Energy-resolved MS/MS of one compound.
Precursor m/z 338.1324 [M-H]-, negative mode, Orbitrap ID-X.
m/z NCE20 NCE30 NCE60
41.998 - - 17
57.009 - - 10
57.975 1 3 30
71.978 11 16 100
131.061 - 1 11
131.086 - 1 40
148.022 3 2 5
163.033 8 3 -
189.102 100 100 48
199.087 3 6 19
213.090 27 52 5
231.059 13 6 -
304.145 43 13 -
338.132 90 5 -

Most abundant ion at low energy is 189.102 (C11H13N2O-); at high energy it is 71.978 (CN2S-).
What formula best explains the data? C19H21N3OS
Identify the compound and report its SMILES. c1cc(C2CC2C(=O)NNC(=S)NCc2ccccc2)ccc1C
